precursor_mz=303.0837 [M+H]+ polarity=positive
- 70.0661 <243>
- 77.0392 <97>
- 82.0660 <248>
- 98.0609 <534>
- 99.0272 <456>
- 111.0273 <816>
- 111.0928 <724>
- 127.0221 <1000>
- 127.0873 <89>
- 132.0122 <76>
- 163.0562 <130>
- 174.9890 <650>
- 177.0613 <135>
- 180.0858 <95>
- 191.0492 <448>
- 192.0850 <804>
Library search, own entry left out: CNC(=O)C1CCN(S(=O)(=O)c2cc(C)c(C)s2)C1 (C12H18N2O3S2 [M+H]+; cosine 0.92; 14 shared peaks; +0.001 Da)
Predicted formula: C12H18N2O3S2
MS2 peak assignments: 174.9890 C6H7O2S2+, 111.0928 C6H11N2+, 111.0273 C6H7S+, 99.0272 C5H7S+, 98.0609 C5H8NO+
List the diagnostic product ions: 70.0661 = pyrrolinium (proline/pyrrolidine immonium)
What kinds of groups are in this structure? amide, sulfonamide, pyrrolidine, thiophene
Tentative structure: CNC(=O)C1CCN(S(=O)(=O)c2sc(C)cc2C)C1
Instrument: Bruker timsTOF Pro 2
CE: 40 eV
Collision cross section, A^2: 163.9
